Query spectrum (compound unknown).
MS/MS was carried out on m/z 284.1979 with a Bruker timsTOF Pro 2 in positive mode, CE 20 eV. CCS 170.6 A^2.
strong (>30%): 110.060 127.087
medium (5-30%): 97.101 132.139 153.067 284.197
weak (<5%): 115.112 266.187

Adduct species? [M+H]+
What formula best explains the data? C14H25N3O3
What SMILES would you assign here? Cc1nc(CNC(=O)NC(CCO)C(C)(C)C)oc1C
Common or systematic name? 1-[(4,5-dimethyl-1,3-oxazol-2-yl)methyl]-3-(1-hydroxy-4,4-dimethylpentan-3-yl)urea
